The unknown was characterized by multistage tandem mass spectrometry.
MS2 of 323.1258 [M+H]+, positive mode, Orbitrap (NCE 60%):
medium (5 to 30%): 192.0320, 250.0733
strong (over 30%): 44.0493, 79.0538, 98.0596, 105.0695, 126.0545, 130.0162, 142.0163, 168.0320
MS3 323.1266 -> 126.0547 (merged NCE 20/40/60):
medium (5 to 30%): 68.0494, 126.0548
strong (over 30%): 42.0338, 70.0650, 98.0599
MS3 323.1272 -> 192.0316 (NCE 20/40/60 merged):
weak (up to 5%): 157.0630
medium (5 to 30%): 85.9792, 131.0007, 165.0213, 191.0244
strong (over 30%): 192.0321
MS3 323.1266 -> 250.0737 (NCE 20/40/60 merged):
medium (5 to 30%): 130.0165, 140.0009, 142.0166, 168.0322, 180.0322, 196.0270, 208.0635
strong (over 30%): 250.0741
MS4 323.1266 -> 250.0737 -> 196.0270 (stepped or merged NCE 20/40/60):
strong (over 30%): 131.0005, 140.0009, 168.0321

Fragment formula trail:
C15H20ClN4O2+ -(C9H12ClN3)-> C6H8NO2+
C15H20ClN4O2+ -(C6H13NO2)-> C9H7ClN3+
C15H20ClN4O2+ -(C3H7NO)-> C12H13ClN3O+ -(C4H6)-> C8H7ClN3O+
FORMULA	C15H19ClN4O2
SMILES	CN1CC2(CC3CCC(C2)N3c2ncc(Cl)cn2)OCC1=O
